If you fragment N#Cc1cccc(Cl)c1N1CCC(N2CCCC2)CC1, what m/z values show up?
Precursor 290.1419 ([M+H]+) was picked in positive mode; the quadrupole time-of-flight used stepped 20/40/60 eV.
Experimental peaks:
tall [30-100%]: 290.1428 [C16H21ClN3+] 219.0688 [C12H12ClN2+] | medium [5-30%]: 167.0734 [C12H9N+] 163.0064 [C8H4ClN2+] 165.0218 [C8H6ClN2+] 183.0917 [C12H11N2+] 184.0996 [C12H12N2+] 202.0427 [C12H9ClN+] 203.0387 [C11H8ClN2+] 191.0379 [C10H8ClN2+] | short [0-5%]: 169.0766 [C11H9N2+] 178.0319 143.0732 [C10H9N+] 127.0294 [C8H3N2+] 140.0263 [C7H7ClN+]
CCS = 159.0
